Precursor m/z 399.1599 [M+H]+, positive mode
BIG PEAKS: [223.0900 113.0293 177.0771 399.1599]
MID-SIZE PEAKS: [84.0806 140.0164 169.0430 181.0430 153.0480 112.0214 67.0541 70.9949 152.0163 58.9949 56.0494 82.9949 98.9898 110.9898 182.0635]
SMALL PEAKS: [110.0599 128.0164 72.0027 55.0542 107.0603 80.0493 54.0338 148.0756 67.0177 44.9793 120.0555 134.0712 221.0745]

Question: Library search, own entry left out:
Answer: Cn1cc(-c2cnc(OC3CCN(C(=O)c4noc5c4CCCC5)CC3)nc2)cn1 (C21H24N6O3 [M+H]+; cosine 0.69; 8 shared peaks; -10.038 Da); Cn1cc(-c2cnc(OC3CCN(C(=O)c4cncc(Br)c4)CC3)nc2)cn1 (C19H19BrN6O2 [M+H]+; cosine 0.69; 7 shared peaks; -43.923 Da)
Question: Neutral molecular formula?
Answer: C19H22N6O2S
Question: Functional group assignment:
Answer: amide, piperidine, pyrazole, thiazole, pyrimidine
Question: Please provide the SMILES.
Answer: Cc1ncc(CC(=O)N2CCC(Oc3ncc(-c4cnn(C)c4)cn3)CC2)s1
Question: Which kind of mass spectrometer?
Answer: Orbitrap ID-X, MSn scans merged into one pseudo-MS2
Question: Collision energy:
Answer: merged NCE 15/20/30/40/60
